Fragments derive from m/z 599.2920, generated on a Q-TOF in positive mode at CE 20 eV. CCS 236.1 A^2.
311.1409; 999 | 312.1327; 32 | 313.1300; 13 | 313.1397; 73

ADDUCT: [2M+Na]+
FORMULA: C13H24N2O3S
PRECURSOR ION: C26H48N4NaO6S2+
RDBE: 3
